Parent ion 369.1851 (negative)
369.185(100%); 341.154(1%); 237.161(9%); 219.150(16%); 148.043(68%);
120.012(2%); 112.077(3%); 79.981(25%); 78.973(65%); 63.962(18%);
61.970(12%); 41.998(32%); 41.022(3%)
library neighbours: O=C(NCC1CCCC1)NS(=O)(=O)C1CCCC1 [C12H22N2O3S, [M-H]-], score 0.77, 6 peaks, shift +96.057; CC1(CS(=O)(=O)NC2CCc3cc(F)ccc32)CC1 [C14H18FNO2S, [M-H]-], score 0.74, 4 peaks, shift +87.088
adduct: [M-H]-
neutral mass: 370.1926
formula: C18H30N2O4S
fragments: 148.043 C5H10NO2S-; 78.973 HNO2S-; 41.998 CNO-
groups: amide, sulfonamide
smiles: O=C(NC1CCC(C(=O)NS(=O)(=O)CC2CCC2)CC1)C1CCCC1
name: N-cyclobutylmethanesulfonyl-4-cyclopentaneamidocyclohexane-1-carboxamide
instrument: Orbitrap ID-X, MSn scans merged into one pseudo-MS2
collision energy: stepped or merged NCE 20/40/45/60
